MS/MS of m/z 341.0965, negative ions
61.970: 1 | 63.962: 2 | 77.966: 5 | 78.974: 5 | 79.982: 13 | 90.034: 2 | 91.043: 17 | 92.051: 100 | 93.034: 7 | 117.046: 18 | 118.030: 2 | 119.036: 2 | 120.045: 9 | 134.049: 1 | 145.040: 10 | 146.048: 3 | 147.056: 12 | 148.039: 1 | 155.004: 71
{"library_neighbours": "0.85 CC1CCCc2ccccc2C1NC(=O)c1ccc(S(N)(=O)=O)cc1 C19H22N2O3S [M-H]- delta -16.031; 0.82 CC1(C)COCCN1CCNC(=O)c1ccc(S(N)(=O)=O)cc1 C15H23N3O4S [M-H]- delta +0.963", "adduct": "[M-H]-", "neutral_mass": "342.1038", "candidate_formulas": "C18H18N2O3S (-0.1 ppm), C11H24ClN4O2PS (-2.4 ppm), C10H14F4N6O3 (-7.5 ppm); 86 CHNOPSFCl formulas within 10 ppm", "formula": "C18H18N2O3S", "fragments": "155.004 C6H5NO2S-, 92.051 C6H6N-, 91.043 C6H5N-", "smiles": "NS(=O)(=O)c1ccc(C(=O)NC2C3CCc4ccccc4C32)cc1", "name": "N-{1H,1aH,2H,3H,7bH-cyclopropa[a]naphthalen-1-yl}-4-sulfamoylbenzamide", "instrument": "Bruker timsTOF Pro 2", "collision_energy": "60 eV", "ccs": "195.1"}
